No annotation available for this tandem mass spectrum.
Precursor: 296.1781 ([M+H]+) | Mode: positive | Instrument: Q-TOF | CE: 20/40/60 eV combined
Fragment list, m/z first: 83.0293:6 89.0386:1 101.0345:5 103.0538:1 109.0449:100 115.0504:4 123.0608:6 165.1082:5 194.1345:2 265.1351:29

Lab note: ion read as [M+H]+, so M = 296.1781 - 1.0073 = 295.1708 Da.
Mass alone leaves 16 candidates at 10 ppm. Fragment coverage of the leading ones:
C12H23F2N3O3 +0.3 ppm, 24%
C8H22FN9S +1.8 ppm, 22%
C15H22FN3O2 +4.1 ppm, 100%
C8H19F2N9O +9.4 ppm, 26%
C20H22FN -9.5 ppm, 76%
Alternative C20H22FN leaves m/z 265.1351 unexplained; C15H22FN3O2 annotates it as C14H18FN2O2+.
C15H22FN3O2 is favoured by the fragmentation data (+4.1 ppm; RDBE 6).
Fragment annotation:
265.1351 C14H18FN2O2+, loss of methylamine (CH5N)
165.1082 C11H14F+, loss of C4H9N3O2
123.0608 C8H8F+, loss of C7H15N3O2
115.0504 C4H7N2O2+, loss of C11H16FN
109.0449 C7H6F+, loss of C8H17N3O2; fluorobenzyl
101.0345 C3H5N2O2+, loss of C12H18FN
With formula C15H22FN3O2, the structure that explains the spectrum is CNC(=O)NC(=O)CNC(Cc1ccc(F)cc1)C(C)C.
